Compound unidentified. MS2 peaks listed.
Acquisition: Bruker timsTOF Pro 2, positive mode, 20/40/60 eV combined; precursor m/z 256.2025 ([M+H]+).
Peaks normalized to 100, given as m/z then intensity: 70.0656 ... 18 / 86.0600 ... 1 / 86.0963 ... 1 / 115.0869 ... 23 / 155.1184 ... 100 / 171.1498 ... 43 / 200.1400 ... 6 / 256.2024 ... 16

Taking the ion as [M+H]+, the neutral mass is 256.2025 - 1.0073 = 255.1952 Da.
Note: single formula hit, C13H25N3O2, err +2.1 ppm, RDBE 3 (window 10 ppm).
Main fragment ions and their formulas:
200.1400 C9H18N3O2+, loss of butene (C4H8)
171.1498 C9H19N2O+, loss of C4H7NO
155.1184 C8H15N2O+, loss of C5H11NO
115.0869 C5H11N2O+, loss of C8H15NO
70.0656 C4H8N+, loss of C9H18N2O2
Portions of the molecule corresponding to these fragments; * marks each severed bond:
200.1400 *NC(=O)CN(CC)CC(=O)NC1CC1
171.1498 *CN(CC)CC(=O)NC(C)(C)C
155.1184 *CN(CC)CC(=O)NC1CC1
70.0656 *NC(C)(C)C
Spectrum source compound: CCN(CC(=O)NC1CC1)CC(=O)NC(C)(C)C, C13H25N3O2.
